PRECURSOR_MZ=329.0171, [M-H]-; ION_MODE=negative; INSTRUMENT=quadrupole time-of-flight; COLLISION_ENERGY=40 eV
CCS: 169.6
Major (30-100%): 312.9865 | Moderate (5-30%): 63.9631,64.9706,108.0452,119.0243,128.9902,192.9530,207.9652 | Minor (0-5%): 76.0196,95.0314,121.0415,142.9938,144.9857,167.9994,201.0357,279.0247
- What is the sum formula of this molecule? C13H12ClFN2O3S
- Top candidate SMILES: COc1ccc(CNS(=O)(=O)c2ccc(F)cc2Cl)cn1
- Name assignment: 2-chloro-4-fluoro-N-[(6-methoxypyridin-3-yl)methyl]benzene-1-sulfonamide
